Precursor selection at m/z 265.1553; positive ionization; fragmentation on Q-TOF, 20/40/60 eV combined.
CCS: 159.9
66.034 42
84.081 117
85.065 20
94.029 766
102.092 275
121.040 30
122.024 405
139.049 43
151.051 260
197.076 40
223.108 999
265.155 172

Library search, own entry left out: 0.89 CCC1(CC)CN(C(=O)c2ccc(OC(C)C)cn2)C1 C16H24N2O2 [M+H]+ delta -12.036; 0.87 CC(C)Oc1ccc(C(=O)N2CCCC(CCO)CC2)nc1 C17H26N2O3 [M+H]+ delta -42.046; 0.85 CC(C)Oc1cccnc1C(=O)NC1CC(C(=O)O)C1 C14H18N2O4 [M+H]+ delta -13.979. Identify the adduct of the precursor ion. [M+H]+. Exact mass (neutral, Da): 264.1474. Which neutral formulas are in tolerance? C14H20N2O3 (+2.4 ppm), C13H25ClO3 (-4.5 ppm), C12H17FN6 (-7.0 ppm); 12 CHNOPSFCl formulas within 10 ppm. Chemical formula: C14H20N2O3. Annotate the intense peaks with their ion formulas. 223.108 C11H15N2O3+; 151.051 C7H7N2O2+; 122.024 C6H4NO2+; 102.092 C5H12NO+; 94.029 C5H4NO+. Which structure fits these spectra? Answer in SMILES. C(C)(C)Oc1cccnc1C(=O)N1CC(C)(CO)C1.
